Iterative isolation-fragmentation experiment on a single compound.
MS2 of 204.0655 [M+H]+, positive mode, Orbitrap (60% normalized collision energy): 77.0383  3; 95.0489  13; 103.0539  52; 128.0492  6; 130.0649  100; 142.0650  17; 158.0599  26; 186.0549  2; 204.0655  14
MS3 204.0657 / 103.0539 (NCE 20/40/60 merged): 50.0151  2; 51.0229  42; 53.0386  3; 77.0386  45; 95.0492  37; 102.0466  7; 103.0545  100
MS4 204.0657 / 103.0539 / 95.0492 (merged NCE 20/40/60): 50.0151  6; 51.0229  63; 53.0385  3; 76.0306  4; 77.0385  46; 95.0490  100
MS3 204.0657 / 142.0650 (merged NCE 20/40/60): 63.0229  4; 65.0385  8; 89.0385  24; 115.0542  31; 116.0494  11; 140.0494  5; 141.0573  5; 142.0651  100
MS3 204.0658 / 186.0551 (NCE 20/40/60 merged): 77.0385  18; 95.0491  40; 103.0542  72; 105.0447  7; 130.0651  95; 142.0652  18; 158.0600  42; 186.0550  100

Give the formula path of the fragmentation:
C11H10NO3+, minus CH2O3 gives C10H8N+
C11H10NO3+, minus H2O gives C11H8NO2+
- Neutral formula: C11H9NO3
- Enter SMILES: c1(C(=O)O)c[nH]c2c(C)cccc2c1=O
